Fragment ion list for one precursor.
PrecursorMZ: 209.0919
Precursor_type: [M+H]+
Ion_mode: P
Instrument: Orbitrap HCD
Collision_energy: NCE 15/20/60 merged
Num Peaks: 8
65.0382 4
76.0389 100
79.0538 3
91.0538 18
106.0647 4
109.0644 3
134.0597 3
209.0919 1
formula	C10H12N2O3
smiles	Cc1cccc(NC(=O)NCC(=O)O)c1
